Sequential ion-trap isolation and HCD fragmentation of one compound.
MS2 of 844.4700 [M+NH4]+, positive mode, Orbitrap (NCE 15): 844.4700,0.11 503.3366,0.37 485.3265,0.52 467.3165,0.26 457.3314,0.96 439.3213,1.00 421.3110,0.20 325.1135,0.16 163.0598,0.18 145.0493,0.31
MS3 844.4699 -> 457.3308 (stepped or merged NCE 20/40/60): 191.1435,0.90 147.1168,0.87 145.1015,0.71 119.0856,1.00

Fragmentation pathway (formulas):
C42H70NO16+ -(C13H25NO12)-> C29H45O4+
1. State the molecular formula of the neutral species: C42H66O16
2. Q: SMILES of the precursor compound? C1(C)CCC2(C(=O)OC3OC(COC4OC(CO)C(O)C(O)C4O)C(O)C(O)C3O)CCC3(C)C(=CCC4C5(C)CCC(O)C(C)(C(=O)O)C5CCC43C)C2C1(C)O
